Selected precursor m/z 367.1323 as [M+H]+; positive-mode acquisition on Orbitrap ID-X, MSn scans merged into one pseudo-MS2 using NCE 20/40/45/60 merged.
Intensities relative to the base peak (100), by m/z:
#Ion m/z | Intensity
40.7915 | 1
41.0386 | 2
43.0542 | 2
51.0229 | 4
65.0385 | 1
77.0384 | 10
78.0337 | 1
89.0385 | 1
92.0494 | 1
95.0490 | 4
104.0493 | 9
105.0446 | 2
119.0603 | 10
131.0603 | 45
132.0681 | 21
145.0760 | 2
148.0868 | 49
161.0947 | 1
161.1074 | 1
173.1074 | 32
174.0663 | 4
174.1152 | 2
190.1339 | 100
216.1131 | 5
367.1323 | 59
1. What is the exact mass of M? 366.1247
2. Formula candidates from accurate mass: C13H18F4N6S (+0.1 ppm), C20H19ClN4O (+0.8 ppm), C20H21F3OS (-4.1 ppm), C19H24Cl2N2O (-4.2 ppm); 61 CHNOPSFCl formulas within 5 ppm
3. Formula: C20H19ClN4O
4. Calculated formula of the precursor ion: C20H20ClN4O+
5. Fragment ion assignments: 216.1131 C12H14N3O+; 190.1339 C11H16N3+; 173.1074 C11H13N2+; 148.0868 C8H10N3+; 132.0681 C8H8N2+; 131.0603 C8H7N2+; 119.0603 C7H7N2+; 77.0384 C6H5+
6. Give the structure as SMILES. CCCn1cnc2cc(CNC(=O)c3cc4cc(Cl)ccc4[nH]3)ccc21
7. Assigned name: 5-CHLORO-N-[(1-PROPYL-1H-1,3-BENZODIAZOL-5-YL)METHYL]-1H-INDOLE-2-CARBOXAMIDE
